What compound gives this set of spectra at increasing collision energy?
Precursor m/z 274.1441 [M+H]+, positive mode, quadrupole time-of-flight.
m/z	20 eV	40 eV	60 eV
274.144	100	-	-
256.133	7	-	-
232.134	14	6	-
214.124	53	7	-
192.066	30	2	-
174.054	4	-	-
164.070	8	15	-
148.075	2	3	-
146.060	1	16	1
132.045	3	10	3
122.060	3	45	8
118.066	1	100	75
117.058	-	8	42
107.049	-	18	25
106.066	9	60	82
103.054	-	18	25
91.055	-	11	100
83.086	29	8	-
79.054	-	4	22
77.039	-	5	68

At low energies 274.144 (C16H20NO3+) dominates the spectrum; 91.055 (C7H7+) does so at high energies.
Molecular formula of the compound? C16H19NO3
Which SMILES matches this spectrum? O=C(O)CCc1ccc(NC(=O)CC2C=CCC2)cc1
